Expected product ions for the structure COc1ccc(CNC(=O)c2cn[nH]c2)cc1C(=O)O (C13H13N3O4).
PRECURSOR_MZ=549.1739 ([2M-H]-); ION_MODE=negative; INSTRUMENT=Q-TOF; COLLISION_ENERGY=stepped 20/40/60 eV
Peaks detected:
strong (>30%): 230.0941 [C12H12N3O2-] 274.0834 [C13H12N3O4-]
medium (5-30%): 67.0311 [C3H3N2-] 215.0703
CCS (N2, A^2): 217.2
